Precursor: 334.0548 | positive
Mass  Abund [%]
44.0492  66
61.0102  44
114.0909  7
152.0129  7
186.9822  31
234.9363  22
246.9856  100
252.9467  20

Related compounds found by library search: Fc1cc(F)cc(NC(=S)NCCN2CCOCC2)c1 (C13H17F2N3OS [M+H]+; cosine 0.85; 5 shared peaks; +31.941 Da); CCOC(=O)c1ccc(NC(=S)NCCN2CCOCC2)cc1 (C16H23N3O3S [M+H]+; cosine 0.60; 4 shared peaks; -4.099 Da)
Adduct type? [M+H]+
Which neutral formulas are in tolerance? C10H12ClN5O6 (-0.3 ppm), C13H17Cl2N3OS (+1.8 ppm), C10H16N5O2PS2 (-2.3 ppm), C18H14Cl2FN (-3.6 ppm), C11H13ClFN5O2S (+3.8 ppm); 42 CHNOPSFCl formulas within 5 ppm
Formula: C13H17Cl2N3OS
What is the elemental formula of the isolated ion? C13H18Cl2N3OS+
Canonical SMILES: S=C(NCCN1CCOCC1)Nc1ccc(Cl)c(Cl)c1
Instrument: Orbitrap ID-X
Collision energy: NCE 60
